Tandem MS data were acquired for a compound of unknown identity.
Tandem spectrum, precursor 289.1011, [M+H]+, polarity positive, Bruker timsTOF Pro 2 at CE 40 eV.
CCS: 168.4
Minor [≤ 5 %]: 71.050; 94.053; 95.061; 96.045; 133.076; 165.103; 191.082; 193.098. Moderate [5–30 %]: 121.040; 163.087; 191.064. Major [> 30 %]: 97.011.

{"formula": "C15H16N2O2S", "groups": "amide, pyridine, thiophene", "smiles": "O=C(C1CCCO1)N(Cc1ccsc1)c1cccnc1"}
